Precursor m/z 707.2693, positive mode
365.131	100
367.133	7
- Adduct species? [2M+Na]+
- Which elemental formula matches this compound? C16H23FN2O3S
- Instrument: Bruker timsTOF Pro 2
- Collision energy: 20/40/60 eV combined
- CCS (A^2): 258.0
